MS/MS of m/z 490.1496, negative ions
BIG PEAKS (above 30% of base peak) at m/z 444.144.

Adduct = [M+HCOO]-
Candidate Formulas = C21H24ClN5O4 (-0.6 ppm), C18H30ClF2NO5S (+2.9 ppm), C21H27Cl2F2N3O (+3.3 ppm), C20H27ClF2N3O2P (+3.7 ppm), C24H23ClF3N3 (-4.2 ppm); 101 CHNOPSFCl formulas within 5 ppm
Formula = C21H24ClN5O4
Smiles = COc1cc(NC(=O)C2CCCN(c3nnc4ccc(Cl)cn34)C2)cc(OC)c1OC
Name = 1-{6-CHLORO-[1,2,4]TRIAZOLO[4,3-A]PYRIDIN-3-YL}-N-(3,4,5-TRIMETHOXYPHENYL)PIPERIDINE-3-CARBOXAMIDE
Instrument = Orbitrap ID-X
Collision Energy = NCE 15%
